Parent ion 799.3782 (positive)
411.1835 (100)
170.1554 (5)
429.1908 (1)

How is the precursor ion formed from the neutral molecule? [2M+Na]+
Monoisotopic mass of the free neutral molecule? 388.1933
Which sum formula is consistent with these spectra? C20H28N4O2S
Report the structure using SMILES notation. CCCN(Cc1nnc(C(=O)Nc2ccc(C)cc2)s1)CC1CCCCO1
MS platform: Bruker timsTOF Pro 2
Collision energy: 20/40/60 eV combined
Collision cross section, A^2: 283.3
